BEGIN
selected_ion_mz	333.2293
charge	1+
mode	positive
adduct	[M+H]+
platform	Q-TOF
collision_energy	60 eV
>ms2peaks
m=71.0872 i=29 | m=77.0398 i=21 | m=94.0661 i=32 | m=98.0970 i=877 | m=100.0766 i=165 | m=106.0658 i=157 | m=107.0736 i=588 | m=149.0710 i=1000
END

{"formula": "C18H28N4O2", "groups": "tertiary amine; urea; pyridine; piperidine; morpholine", "smiles": "Cc1cncc(CNC(=O)N2CCC(CN3CCOCC3)CC2)c1"}
